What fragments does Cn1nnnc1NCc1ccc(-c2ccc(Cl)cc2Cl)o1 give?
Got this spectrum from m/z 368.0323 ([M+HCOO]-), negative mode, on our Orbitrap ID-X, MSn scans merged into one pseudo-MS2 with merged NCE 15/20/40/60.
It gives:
42.0095/999
44.9977/115
322.0268/995 [C13H10Cl2N5O-]
